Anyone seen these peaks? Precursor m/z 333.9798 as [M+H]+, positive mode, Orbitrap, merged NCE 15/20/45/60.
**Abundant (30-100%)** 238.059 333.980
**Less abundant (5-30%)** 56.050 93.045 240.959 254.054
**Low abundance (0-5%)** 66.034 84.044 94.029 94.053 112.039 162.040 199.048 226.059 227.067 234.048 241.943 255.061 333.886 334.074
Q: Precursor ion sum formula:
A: C11H8BrF3N3O+
Q: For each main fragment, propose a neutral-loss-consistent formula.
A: 254.054 C11H7F3N3O+, 240.959 C6H5BrF3N2+, 238.059 C11H7F3N3+, 93.045 C5H5N2+
Q: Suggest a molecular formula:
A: C11H7BrF3N3O
Q: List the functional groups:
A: pyridine; trifluoromethyl; aryl bromide
Q: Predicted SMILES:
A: Oc1cccnc1Nc1ncc(C(F)(F)F)cc1Br
Q: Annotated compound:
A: 2-{[3-bromo-5-(trifluoromethyl)pyridin-2-yl]amino}pyridin-3-ol
